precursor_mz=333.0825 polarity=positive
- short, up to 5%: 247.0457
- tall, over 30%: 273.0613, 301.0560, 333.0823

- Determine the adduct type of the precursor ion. [M+H]+
- Determine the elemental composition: C15H13FN4O2S
- Unsaturation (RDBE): 11
- Structure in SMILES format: COC(=O)C(C)Sc1ncnc2c1cnn2-c1ccc(F)cc1
- Which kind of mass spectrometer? Bruker timsTOF Pro 2
- CE: 20 eV
